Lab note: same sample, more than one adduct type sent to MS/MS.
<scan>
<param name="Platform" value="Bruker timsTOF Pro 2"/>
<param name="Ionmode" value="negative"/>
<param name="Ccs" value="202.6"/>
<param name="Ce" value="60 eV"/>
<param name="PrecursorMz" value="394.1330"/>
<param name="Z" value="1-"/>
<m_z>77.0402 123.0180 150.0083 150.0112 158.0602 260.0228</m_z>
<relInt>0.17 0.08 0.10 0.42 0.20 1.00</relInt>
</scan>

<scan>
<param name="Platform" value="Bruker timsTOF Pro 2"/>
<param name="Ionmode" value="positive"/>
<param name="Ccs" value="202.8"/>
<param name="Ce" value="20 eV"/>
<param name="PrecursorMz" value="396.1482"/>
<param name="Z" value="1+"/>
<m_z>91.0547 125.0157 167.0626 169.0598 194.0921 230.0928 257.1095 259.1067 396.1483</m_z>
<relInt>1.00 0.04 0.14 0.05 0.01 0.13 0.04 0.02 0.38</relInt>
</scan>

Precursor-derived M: 395.1403 from 394.1330 as [M-H]-, 395.1409 from 396.1482 as [M+H]+.
Formula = C22H22ClN3O2
Fragments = from the [M+H]+ precursor, 230.0928 C12H12N3O2+, 167.0626 C10H12Cl+, 125.0157 C7H6Cl+, 91.0547 C7H7+
Name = 1-benzyl-N-[1-(4-chlorophenyl)-2-methylpropyl]-6-oxo-1,6-dihydropyridazine-3-carboxamide
Smiles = CC(C)C(NC(=O)c1ccc(=O)n(Cc2ccccc2)n1)c1ccc(Cl)cc1
